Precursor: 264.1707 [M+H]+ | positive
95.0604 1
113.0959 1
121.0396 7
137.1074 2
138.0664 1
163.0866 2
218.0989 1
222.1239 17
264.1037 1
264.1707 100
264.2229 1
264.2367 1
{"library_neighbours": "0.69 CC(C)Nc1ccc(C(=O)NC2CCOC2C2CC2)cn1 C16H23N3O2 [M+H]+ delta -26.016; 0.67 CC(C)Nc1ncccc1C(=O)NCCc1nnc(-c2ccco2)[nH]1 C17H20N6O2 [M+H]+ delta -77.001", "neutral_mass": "263.1634", "formula": "C14H21N3O2", "fragments": "222.1239 C11H16N3O2+, 121.0396 C6H5N2O+", "rdbe": "6", "groups": "amide; pyridine", "smiles": "CC(C)Nc1ccc(C(=O)NC2(C)CCOC2)cn1", "instrument": "Orbitrap ID-X", "collision_energy": "NCE 20"}
